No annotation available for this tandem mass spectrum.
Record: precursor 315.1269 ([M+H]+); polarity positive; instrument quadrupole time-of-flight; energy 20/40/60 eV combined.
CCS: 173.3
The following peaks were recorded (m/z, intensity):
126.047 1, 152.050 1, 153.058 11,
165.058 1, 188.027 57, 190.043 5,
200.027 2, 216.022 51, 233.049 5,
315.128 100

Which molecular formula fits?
C18H19ClN2O
What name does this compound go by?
2-[4-chloro-3-(2-methylpiperidine-1-carbonyl)phenyl]pyridine
Molecular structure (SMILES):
CC1CCCCN1C(=O)c1cc(-c2ccccn2)ccc1Cl
